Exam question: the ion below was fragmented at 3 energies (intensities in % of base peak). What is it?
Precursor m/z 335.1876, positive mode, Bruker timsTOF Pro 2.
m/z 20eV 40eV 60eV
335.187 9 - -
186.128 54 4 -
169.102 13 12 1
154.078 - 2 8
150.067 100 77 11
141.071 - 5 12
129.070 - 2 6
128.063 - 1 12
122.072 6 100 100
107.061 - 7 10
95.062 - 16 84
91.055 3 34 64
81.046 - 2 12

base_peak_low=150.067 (C7H8N3O+); base_peak_high=122.072 (C6H8N3+)
Precursor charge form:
[M+H]+
Label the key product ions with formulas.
186.128 C13H16N+; 169.102 C13H13+; 150.067 C7H8N3O+; 141.071 C11H9+; 128.063 C10H8+; 122.072 C6H8N3+; 95.062 C5H7N2+; 91.055 C7H7+
Molecular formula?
C20H22N4O
What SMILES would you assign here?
O=C(NCc1ccnc(C)n1)N1C2C=C(c3ccccc3)CC1CC2
